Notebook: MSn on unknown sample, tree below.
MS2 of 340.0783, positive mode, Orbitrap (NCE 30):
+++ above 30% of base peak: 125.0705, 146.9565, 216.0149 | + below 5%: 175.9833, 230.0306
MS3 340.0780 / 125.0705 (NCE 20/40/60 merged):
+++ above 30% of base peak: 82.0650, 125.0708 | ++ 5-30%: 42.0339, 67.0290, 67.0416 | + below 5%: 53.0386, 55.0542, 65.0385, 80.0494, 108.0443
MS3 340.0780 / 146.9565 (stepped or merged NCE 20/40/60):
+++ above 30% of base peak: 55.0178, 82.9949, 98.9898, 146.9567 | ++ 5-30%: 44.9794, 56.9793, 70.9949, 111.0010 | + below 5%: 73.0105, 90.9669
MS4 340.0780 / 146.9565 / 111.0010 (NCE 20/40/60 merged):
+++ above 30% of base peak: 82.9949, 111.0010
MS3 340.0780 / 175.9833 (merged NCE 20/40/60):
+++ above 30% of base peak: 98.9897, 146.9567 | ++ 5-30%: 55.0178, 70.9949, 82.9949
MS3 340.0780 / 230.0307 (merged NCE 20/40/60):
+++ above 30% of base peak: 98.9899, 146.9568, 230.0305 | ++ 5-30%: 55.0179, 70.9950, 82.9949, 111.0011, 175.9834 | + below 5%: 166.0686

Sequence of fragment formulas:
C14H18N3O3S2+, minus C8H9NO2S2 gives C6H9N2O+
C14H18N3O3S2+, minus C10H15N3O gives C4H3O2S2+
C14H18N3O3S2+, minus C9H12N2O gives C5H6NO2S2+
Ion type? [M+H]+
Neutral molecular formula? C14H17N3O3S2
Propose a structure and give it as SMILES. Cc1cc(C)nc(OC2CCN(S(=O)(=O)c3cccs3)C2)n1
